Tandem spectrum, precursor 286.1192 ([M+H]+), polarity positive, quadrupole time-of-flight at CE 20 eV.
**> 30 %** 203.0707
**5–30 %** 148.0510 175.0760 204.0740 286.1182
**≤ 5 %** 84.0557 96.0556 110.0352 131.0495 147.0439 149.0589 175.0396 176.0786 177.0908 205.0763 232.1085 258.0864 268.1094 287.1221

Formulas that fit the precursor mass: C10H18F3N3OS (-1.2 ppm), C15H15N3O3 (+2.0 ppm), C13H20NO4P (-3.8 ppm), C14H20ClNO3 (-4.4 ppm), C8H20FN5OS2 (+9.1 ppm); 29 CHNOPSFCl formulas within 10 ppm. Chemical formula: C15H15N3O3. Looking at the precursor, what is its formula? C15H16N3O3+. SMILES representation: CCOc1ccc2c(c1)C=C(C(=O)Nc1cn[nH]c1)CO2. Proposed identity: 6-ethoxy-N-(1H-pyrazol-4-yl)-2H-chromene-3-carboxamide.
